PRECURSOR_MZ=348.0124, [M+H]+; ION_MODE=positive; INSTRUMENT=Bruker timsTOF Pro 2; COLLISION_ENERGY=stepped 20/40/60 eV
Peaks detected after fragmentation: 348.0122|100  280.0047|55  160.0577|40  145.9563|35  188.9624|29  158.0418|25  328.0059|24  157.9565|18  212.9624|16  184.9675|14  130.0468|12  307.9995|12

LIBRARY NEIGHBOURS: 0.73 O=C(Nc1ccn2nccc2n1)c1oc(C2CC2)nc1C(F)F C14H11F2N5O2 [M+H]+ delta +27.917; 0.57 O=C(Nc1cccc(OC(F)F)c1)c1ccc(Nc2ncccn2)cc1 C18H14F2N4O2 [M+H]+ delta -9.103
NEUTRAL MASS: 347.0040
FORMULA: C13H9Cl2F2N3O2
FRAGMENTS: 160.0577 C7H8F2NO+, 158.0418 C7H6F2NO+, 145.9563 C5H2Cl2N+
RDBE: 9
NAME: 2-cyclopropyl-N-(3,5-dichloropyridin-2-yl)-4-(difluoromethyl)-1,3-oxazole-5-carboxamide
SMILES: FC(F)c1nc(C2CC2)oc1C(=O)Nc1ncc(Cl)cc1Cl
